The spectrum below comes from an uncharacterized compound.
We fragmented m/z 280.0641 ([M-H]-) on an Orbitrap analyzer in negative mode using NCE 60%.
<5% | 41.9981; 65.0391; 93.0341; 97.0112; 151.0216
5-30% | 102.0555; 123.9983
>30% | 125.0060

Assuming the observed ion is [M-H]-, M is 280.0641 + 1.0073 = 281.0714 Da.
Mass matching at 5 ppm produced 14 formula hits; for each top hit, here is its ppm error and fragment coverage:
C8H16ClN5O2S +0.2 ppm, 100%
C7H16N5O3PS +0.8 ppm, 100%
C10H13F2NO6 +1.0 ppm, 17%
C11H17F2NOS2 -2.1 ppm, 89%
C13H15NO4S -2.9 ppm, 100%
Result: C13H15NO4S (-2.9 ppm, RDBE 7). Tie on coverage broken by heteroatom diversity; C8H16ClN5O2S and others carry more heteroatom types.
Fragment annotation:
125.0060 C6H5OS-, loss of C7H9NO3
123.9983 C6H4OS-, loss of C7H10NO3
102.0555 C4H8NO2-, loss of C9H6O2S
93.0341 C6H5O-, loss of C7H9NO3S
The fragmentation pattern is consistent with CC(C)(NC(=O)C1CSc2ccccc2O1)C(=O)O, formula C13H15NO4S.
